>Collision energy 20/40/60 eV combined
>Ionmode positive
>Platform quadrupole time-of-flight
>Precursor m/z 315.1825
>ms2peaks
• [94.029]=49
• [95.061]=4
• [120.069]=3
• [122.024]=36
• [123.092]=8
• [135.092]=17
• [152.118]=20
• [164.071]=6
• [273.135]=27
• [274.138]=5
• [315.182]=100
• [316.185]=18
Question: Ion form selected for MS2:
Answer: [M+H]+
Question: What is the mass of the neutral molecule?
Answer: 314.1743
Question: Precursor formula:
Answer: C17H23N4O2+
Question: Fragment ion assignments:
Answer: 273.135 C14H17N4O2+, 164.071 C9H10NO2+, 152.118 C8H14N3+, 135.092 C8H11N2+, 123.092 C7H11N2+, 122.024 C6H4NO2+, 95.061 C5H7N2+, 94.029 C5H4NO+
Question: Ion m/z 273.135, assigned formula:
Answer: C14H17N4O2+
Question: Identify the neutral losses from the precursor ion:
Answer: C3H6 (propene) to 273.135
Question: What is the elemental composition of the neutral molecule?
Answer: C17H22N4O2
Question: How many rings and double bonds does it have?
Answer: 9
Question: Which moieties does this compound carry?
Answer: amide; pyridine; piperidine; imidazole
Question: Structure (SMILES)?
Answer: CC(C)Oc1cncc(C(=O)N2CCCC(c3ncc[nH]3)C2)c1
